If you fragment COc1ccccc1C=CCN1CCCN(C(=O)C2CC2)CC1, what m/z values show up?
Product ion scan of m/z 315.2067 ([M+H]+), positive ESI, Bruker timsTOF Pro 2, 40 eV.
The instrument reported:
abundant, above 30% of base peak: 91.054 [C7H7+]	147.081 [C10H11O+]
less abundant, 5-30%: 107.050 [C7H7O+]	115.054 [C9H7+]	117.070 [C9H9+]	119.085 [C9H11+]	132.058 [C9H8O+]
low abundance, below 5%: 129.071 [C10H9+]
